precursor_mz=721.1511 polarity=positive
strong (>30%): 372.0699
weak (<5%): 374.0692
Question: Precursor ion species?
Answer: [2M+Na]+
Question: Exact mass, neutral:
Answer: 349.0806
Question: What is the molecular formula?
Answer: C17H19NO3S2
Question: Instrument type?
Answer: Bruker timsTOF Pro 2
Question: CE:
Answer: 20 eV
Question: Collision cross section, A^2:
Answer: 265.5
